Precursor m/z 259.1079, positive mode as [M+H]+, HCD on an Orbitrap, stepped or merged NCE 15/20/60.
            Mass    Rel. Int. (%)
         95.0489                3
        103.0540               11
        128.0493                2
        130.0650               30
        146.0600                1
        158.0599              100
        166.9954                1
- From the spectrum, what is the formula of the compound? C14H14N2O3
- In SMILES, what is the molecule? C1(NC(=O)c2cn(C)c3ccccc23)(C(=O)O)CC1
